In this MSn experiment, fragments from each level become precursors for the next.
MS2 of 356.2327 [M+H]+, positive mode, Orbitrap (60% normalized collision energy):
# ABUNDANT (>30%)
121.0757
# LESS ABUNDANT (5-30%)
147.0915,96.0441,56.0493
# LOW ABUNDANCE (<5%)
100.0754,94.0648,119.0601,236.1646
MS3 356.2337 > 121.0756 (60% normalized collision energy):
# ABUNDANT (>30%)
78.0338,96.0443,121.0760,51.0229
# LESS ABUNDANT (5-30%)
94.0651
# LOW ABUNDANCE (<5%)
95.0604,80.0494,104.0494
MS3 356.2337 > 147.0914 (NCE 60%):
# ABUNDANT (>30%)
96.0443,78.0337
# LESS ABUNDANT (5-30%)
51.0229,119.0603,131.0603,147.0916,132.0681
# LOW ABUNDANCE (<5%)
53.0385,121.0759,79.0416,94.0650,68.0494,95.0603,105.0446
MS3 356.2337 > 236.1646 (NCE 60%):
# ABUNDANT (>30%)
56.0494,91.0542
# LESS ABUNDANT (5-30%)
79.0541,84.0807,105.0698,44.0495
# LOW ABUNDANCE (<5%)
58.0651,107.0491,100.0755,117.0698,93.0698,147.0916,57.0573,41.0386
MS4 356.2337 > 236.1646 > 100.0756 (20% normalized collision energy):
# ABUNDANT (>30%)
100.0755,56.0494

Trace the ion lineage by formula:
C21H30N3O2+ -(C14H21NO2)-> C7H9N2+
C21H30N3O2+ -(C12H19NO2)-> C9H11N2+
C21H30N3O2+ -(C7H8N2)-> C14H22NO2+ -(C9H12O)-> C5H10NO+
- Molecular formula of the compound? C21H29N3O2
- Putative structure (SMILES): CCCc1ccc(OCC(O)CN2CCN(c3ccccn3)CC2)cc1
